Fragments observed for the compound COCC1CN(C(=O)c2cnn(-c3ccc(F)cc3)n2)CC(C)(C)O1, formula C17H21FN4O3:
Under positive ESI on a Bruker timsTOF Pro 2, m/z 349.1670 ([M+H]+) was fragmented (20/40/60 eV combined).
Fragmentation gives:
83.030:4 84.082:3 107.030:9 134.041:13 135.037:16 190.042:100 245.084:4 277.111:9 278.104:2 317.142:24 331.158:20 349.168:71
Collision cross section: 182.9
